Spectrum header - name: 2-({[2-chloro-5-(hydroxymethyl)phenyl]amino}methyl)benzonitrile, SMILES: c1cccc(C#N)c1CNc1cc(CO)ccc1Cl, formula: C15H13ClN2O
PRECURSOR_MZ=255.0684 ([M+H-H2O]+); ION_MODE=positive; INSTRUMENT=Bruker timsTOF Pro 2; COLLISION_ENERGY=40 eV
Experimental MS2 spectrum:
219.092:100[C15H11N2+] 220.099:67[C15H12N2+] 227.049:23[C14H10ClN+] 165.070:14 193.089:14[C14H11N+] 218.083:13[C15H10N2+] 192.081:12[C14H10N+] 204.081:8[C15H10N+] 191.072:6[C14H9N+] 203.071:3[C15H9N+] 116.052:3
